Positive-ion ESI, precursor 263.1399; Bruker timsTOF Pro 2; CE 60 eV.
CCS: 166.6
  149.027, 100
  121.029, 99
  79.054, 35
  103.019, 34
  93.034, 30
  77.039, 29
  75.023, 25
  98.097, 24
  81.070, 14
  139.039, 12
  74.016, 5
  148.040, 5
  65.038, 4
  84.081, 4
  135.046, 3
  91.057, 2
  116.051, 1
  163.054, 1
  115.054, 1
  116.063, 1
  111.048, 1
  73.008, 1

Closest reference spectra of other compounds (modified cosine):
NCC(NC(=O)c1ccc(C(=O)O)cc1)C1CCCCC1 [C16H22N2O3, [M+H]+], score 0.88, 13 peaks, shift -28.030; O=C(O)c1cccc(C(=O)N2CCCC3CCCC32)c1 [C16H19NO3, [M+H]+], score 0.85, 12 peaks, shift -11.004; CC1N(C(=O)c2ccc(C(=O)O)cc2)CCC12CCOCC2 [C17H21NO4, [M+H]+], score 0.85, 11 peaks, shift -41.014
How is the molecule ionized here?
[M+H]+
Formula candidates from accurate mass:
C7H18N8OS (+0.7 ppm), C11H19FN2O4 (-1.0 ppm), C14H18N2O3 (+3.4 ppm), C12H15FN6 (-6.1 ppm), C8H19N6O2P (+7.3 ppm); 13 CHNOPSFCl formulas within 10 ppm
Formula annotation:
C14H18N2O3
What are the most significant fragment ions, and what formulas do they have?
121.029 C7H5O2+, 103.019 C7H3O+, 79.054 C6H7+
From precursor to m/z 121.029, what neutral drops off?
C7H14N2O
What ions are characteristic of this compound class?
84.081 = tetrahydropyridinium (piperidine type); 77.039 = phenyl
Structure, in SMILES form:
O=C(O)c1ccc(C(=O)NCC2CCCCN2)cc1
